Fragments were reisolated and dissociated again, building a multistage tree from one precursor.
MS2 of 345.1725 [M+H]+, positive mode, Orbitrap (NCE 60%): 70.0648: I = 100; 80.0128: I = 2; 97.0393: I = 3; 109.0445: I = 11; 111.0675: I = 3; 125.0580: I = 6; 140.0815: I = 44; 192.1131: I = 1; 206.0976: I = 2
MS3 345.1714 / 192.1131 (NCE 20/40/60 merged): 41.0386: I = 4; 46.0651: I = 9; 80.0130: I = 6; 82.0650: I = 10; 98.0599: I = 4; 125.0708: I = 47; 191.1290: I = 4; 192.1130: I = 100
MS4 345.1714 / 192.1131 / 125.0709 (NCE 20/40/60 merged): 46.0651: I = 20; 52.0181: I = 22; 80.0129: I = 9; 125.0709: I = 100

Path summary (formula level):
C18H22FN4O2+, minus C8H8FNO gives C10H14N3O+
Formula	C18H21FN4O2
Smiles	CN(C)c1ccc(OC2CCN(C(=O)Cc3ccc(F)cc3)C2)nn1
